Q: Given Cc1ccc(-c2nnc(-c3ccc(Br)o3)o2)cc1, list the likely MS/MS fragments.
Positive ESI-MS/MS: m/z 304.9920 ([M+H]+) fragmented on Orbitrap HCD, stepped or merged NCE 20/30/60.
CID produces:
m/z|norm. int.
304.992|100.0
261.986|14.0
233.991|22.3
226.074|46.7
198.079|7.3
172.923|15.2
154.065|7.0
119.060|8.2
119.049|39.7
118.065|19.0
116.933|10.1
91.054|17.6
